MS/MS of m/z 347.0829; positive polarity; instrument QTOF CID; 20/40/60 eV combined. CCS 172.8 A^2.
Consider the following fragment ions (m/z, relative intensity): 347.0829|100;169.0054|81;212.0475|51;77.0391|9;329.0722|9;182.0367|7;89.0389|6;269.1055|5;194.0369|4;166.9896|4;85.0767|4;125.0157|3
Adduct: [M+H]+
neutral_monoisotopic_mass: 346.0754
Precursor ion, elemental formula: C14H20ClN2O4S+
Annotated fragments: 212.0475 C10H11ClNO2+, 169.0054 C8H6ClO2+, 77.0391 C6H5+
Looking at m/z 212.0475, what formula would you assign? C10H11ClNO2+
For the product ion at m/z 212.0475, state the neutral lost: C4H9NO2S
Substructure-indicative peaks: 125.0157 = chlorobenzyl; 77.0391 = phenyl
Candidate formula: C14H19ClN2O4S
Equivalents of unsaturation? 6
Functional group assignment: carboxylic acid, tertiary amine, sulfonamide, benzene ring, piperazine, aryl chloride
What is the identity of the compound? 3-chloro-2-{[(3R)-4-methanesulfonyl-3-methylpiperazin-1-yl]methyl}benzoic acid
SMILES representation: CC1CN(Cc2c(Cl)cccc2C(=O)O)CCN1S(C)(=O)=O
